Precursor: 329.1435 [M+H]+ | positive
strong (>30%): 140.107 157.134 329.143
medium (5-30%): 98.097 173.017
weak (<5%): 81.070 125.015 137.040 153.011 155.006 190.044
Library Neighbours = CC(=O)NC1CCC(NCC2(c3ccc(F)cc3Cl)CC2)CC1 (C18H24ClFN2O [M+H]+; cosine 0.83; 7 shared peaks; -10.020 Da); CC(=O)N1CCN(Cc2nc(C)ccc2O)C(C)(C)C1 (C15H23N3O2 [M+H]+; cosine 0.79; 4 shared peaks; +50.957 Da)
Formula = C16H22ClFN2O2
Precursor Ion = C16H23ClFN2O2+
Fragments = 173.017 C8H7ClFO+; 157.134 C8H17N2O+; 140.107 C8H14NO+; 98.097 C6H12N+; 81.070 C6H9+
Smiles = C(CO)(NC1CCC(NC(C)=O)CC1)c1ccc(Cl)c(F)c1
Instrument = Bruker timsTOF Pro 2
Collision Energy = 20 eV
